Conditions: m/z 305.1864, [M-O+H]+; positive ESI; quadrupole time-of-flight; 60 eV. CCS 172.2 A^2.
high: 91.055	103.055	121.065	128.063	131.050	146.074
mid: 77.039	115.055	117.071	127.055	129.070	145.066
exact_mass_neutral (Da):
320.1736
Candidate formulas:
C17H24N2O4 (+1.3 ppm), C15H29O5P (-3.8 ppm), C10H21FN8O3 (+6.2 ppm); 27 CHNOPSFCl formulas within 10 ppm
What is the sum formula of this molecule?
C17H24N2O4
Main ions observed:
131.050 C9H7O+; 121.065 C8H9O+; 91.055 C7H7+
Which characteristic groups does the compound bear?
carboxylic acid, amide, pyrrolidine
Canonical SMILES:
CCc1noc(CC)c1CC(=O)N1CC2CCCC2(C(=O)O)C1
Structure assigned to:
(3aS,6aR)-2-[2-(3,5-diethyl-1,2-oxazol-4-yl)acetyl]-octahydrocyclopenta[c]pyrrole-3a-carboxylic acid
